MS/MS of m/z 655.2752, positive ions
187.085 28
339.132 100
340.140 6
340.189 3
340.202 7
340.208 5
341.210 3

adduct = [2M+Na]+
formula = C17H20N2O4
precursor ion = C34H40N4NaO8+
smiles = CC(=O)Nc1cc(NC(=O)C2CC=CCC2C(=O)O)ccc1C
instrument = Bruker timsTOF Pro 2
collision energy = 40 eV
ccs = 244.2
